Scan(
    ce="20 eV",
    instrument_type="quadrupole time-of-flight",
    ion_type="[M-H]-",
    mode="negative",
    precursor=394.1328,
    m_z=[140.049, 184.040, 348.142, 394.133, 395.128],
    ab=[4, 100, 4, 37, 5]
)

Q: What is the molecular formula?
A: C22H22ClN3O2
Q: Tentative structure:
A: O=C(Cc1cc2ccccc2c(=O)[nH]1)N1CCCN(c2ccccc2Cl)CC1
